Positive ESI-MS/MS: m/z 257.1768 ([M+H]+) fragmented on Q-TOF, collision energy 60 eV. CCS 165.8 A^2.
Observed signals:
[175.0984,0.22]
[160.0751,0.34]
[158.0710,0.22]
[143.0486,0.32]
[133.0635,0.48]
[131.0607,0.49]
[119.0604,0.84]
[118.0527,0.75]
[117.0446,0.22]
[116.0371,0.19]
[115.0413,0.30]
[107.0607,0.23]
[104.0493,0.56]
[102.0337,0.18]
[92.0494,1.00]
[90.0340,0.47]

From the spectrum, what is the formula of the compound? C15H20N4
Write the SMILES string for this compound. CC(Nc1cccc(-c2ncn(C)n2)c1)C1CCC1
